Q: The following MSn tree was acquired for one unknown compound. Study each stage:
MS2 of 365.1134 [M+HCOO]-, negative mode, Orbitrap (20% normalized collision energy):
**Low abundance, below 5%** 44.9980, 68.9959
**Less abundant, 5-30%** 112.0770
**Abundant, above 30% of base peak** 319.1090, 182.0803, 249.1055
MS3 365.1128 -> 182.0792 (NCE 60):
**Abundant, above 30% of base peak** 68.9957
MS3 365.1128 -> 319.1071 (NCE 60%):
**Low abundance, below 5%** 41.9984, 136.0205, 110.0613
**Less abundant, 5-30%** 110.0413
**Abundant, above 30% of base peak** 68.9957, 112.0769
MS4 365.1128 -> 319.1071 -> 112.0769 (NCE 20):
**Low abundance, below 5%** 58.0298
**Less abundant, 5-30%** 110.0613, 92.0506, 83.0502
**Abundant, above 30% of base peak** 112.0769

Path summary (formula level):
C15H17F4N2O4- -(CH2O2)-> C14H15F4N2O2- -(C8H5F4NO)-> C6H10NO-
FORMULA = C14H16F4N2O2
SMILES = O=C(Nc1cccc(F)c1)N1CCC(C(O)C(F)(F)F)CC1
